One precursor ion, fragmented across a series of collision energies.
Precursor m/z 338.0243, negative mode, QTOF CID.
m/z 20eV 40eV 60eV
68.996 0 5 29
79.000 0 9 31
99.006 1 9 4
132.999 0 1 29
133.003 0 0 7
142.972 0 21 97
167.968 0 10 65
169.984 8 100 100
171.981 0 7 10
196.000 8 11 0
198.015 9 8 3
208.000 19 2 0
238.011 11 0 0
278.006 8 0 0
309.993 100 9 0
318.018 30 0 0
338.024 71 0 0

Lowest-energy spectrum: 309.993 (C11H8ClF3NO2S-) on top. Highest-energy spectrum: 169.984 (C7H5ClNS-) on top.
Question: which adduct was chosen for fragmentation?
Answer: [M-H]-
Question: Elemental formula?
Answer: C13H13ClF3NO2S
Question: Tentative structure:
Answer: O=C(COCC(F)(F)F)NC1CCSc2ccc(Cl)cc21
